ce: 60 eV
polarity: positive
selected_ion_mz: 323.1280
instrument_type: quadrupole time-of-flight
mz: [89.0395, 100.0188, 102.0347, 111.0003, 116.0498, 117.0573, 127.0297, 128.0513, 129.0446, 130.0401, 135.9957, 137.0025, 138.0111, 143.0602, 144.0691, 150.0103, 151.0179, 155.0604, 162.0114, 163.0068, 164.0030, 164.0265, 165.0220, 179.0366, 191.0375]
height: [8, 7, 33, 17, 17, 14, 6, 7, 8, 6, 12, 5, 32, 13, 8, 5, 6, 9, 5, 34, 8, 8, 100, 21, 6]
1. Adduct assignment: [M+H]+
2. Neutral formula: C15H19ClN4O2
3. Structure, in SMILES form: CN(CC(N)=O)CC1CN(c2c(Cl)cccc2C#N)CCO1
4. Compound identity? 2-({[4-(2-chloro-6-cyanophenyl)morpholin-2-yl]methyl}(methyl)amino)acetamide
